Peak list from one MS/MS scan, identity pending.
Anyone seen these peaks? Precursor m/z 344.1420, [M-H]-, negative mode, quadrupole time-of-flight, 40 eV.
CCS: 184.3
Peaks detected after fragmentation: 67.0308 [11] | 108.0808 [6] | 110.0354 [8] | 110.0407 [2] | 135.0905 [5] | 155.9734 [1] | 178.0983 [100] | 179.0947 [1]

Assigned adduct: [M-H]-. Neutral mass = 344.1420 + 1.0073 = 345.1493 Da.
Filtering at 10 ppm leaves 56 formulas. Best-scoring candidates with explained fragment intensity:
C18H20FN3O3 +1.2 ppm, 99%
C15H21F2N3O4 -2.1 ppm, 99%
C11H17F2N9O2 +5.6 ppm, 99%
C13H23N5O4S +6.4 ppm, 100%
Both C18H20FN3O3 and C13H23N5O4S annotate the same product ions, yet the formula is C18H20FN3O3 (+1.2 ppm, RDBE 10).
Given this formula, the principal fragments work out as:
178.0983 C9H12N3O-, loss of C9H7FO2
110.0354 C4H4N3O-, loss of C14H15FO2
Likely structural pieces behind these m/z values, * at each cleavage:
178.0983 *NC(=O)c1ccnn1C1CCCC1
110.0354 *NC(=O)c1ccnn1*
Formula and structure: C18H20FN3O3; O=C(NCC(C(=O)O)c1ccc(F)cc1)c1ccnn1C1CCCC1
